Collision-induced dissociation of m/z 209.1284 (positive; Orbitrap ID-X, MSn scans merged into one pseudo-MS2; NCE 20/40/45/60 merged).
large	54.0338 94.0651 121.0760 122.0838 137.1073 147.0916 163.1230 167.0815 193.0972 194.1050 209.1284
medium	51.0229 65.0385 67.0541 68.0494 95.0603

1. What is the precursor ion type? [M+H]+
2. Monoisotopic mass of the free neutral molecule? 208.1212
3. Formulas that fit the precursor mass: C11H16N2O2 (-0.3 ppm), C6H17ClN6 (+3.9 ppm)
4. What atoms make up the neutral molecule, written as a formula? C11H16N2O2
5. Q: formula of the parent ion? C11H17N2O2+
6. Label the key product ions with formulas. 193.0972 C10H13N2O2+, 167.0815 C8H11N2O2+, 147.0916 C9H11N2+, 137.1073 C8H13N2+, 121.0760 C7H9N2+
7. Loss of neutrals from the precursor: C3H6 (propene) to 167.0815
8. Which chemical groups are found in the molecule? carboxylic acid, imidazole
9. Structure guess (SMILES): CC(C)c1nc2c([nH]1)CC(C(=O)O)CC2
